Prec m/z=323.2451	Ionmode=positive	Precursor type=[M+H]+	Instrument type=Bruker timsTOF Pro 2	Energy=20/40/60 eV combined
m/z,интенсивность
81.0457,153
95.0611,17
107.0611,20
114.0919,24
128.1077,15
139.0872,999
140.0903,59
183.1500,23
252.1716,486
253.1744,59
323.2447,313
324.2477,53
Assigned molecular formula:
C17H30N4O2
Report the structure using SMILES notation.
COCCn1cc(CN2CC(OC)CC2CN2CCCC2)cn1
Name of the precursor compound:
4-{[(2S,4S)-4-methoxy-2-[(pyrrolidin-1-yl)methyl]pyrrolidin-1-yl]methyl}-1-(2-methoxyethyl)-1H-pyrazole
